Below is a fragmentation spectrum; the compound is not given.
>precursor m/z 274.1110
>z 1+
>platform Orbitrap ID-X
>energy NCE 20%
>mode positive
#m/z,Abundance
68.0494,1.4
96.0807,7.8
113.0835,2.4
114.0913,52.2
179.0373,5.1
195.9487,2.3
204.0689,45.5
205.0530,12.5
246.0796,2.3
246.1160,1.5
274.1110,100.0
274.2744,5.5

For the [M+H]+ case the neutral comes to 274.1110 - 1.0073 = 273.1037 Da.
Elemental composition C12H19NO4S (+0.9 ppm, RDBE 4), picked from 12 formulas within 5 ppm.
The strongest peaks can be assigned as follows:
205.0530 C8H13O4S+, loss of C4H7N
204.0689 C8H14NO3S+, loss of C4H6O
114.0913 C6H12NO+, loss of C6H8O3S
96.0807 C6H10N+, loss of C6H10O4S
Fragment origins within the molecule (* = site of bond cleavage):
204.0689 *CCN(*)C(=O)C1CCCCS1(=O)=O
114.0913 *N1CCOCC12CC2
All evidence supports C12H19NO4S with the connectivity O=C(C1CCCCS1(=O)=O)N1CCOCC12CC2.
